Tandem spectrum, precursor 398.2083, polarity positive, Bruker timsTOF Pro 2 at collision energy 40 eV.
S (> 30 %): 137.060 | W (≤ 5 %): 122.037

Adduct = [M+H]+
Formula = C22H27N3O4
Smiles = C1CCC(Oc2ccc(CNC(=O)c3ncoc3C3C4CNC3C4)cc2OC)C1
